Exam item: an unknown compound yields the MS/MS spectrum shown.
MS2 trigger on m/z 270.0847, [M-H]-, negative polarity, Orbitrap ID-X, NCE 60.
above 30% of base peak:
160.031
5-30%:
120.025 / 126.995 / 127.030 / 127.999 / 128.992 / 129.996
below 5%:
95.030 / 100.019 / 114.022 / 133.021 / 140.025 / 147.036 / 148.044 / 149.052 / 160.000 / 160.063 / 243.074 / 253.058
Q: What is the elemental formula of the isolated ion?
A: C15H10F2N3-
Q: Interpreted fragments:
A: 160.031 C8H3FN3-; 149.052 C8H6FN2-; 127.030 C8H3N2-
Q: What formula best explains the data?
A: C15H11F2N3
Q: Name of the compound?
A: Spautin-1
Q: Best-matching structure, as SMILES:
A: Fc1ccc(CNc2ncnc3ccc(F)cc23)cc1
